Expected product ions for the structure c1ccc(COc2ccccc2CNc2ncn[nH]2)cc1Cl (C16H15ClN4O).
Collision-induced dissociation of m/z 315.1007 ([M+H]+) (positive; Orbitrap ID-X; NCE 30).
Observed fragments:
Tall: 125.0149 [C7H6Cl+]
Medium: 85.0505 [C2H5N4+] / 97.0505 [C3H5N4+] / 107.0487 [C7H7O+] / 209.0587 / 231.0572 [C14H12ClO+]
Short: 190.0847 [C9H10N4O+] / 195.0803 [C14H11O+] / 196.0880
